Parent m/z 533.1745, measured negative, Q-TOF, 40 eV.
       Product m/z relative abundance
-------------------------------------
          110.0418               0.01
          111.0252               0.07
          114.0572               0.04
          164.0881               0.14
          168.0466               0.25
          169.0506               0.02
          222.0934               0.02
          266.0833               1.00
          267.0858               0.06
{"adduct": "[2M-H]-", "formula": "C13H14FNO4", "precursor_ion": "C26H27F2N2O8-", "groups": "carboxylic acid; amide; benzene ring; pyrrolidine; aryl fluoride", "smiles": "O=C(O)C1CCN(C(=O)COc2cccc(F)c2)C1", "name": "1-[2-(3-fluorophenoxy)acetyl]pyrrolidine-3-carboxylic acid"}
